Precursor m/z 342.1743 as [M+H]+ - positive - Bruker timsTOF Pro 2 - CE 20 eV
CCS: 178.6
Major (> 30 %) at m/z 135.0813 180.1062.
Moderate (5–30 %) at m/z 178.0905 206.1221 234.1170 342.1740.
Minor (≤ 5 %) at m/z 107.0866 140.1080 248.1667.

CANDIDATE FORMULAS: C18H23N5S (-1.2 ppm), C17H27NO4S (+2.8 ppm), C12H28ClN5O2S (+5.3 ppm); 39 CHNOPSFCl formulas within 10 ppm
FORMULA: C17H27NO4S
GROUPS: amide; sulfone; benzene ring
SMILES: CCN(C(=O)C(C)Oc1ccc(C)cc1)C(C)CS(=O)(=O)CC
NAME: N-[1-(ethanesulfonyl)propan-2-yl]-N-ethyl-2-(4-methylphenoxy)propanamide
